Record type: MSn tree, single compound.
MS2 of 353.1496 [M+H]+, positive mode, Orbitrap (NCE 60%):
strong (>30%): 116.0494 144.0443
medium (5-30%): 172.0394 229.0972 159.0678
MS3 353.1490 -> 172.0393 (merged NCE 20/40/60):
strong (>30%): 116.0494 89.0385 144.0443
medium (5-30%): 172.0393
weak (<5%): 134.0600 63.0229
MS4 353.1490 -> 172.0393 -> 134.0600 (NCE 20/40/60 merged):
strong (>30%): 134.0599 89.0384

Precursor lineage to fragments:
C20H21N2O4+ -(C10H15NO2)-> C10H6NO2+
Question: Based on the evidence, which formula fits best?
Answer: C20H20N2O4
Question: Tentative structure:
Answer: COc1ccccc1OCCN(C)C(=O)c1cc(=O)[nH]c2ccccc12
